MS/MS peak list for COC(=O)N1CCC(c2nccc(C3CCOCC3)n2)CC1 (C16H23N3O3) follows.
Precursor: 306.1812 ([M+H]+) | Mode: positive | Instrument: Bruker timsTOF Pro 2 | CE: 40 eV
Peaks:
148.1002 / 14
185.1087 / 23
201.1397 / 14
213.1398 / 18
231.1504 / 100
246.1614 / 17
256.1461 / 21
274.1561 / 61
